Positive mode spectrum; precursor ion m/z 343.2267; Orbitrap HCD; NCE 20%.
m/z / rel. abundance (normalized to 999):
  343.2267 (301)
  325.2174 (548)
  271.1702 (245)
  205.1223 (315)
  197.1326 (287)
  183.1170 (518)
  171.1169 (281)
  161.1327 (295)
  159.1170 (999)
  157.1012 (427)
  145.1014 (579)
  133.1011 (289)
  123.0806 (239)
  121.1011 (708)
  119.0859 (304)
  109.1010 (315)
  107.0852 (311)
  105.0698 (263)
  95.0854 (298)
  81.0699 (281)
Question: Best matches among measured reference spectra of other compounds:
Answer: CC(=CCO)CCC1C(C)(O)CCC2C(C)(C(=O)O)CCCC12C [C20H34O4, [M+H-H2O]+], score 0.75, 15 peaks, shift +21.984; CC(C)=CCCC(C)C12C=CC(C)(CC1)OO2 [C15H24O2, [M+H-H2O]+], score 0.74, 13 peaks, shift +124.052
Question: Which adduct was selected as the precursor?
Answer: [M+H-H2O]+
Question: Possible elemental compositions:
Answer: C22H32O4 (-0.2 ppm), C15H32N6O2S (-2.1 ppm), C19H33FO5 (-3.4 ppm), C17H32F4O3 (+3.4 ppm), C15H29FN6O3 (+4.1 ppm); 14 CHNOPSFCl formulas within 5 ppm
Question: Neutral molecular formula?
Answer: C22H32O4
Question: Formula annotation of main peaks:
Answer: 325.2174 C22H29O2+; 205.1223 C13H17O2+; 183.1170 C14H15+; 159.1170 C12H15+; 157.1012 C12H13+; 145.1014 C11H13+; 121.1011 C9H13+; 109.1010 C8H13+
Question: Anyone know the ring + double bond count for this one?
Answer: 7
Question: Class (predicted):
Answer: Lipids and lipid-like molecules > Fatty Acyls > Eicosanoids
Question: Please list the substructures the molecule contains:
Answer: carboxylic acid, alcohol, alkyne
Question: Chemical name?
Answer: Iloprost
Question: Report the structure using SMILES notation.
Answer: CC#CCC(C)C(O)C=CC1C(O)CC2CC(=CCCCC(=O)O)CC21
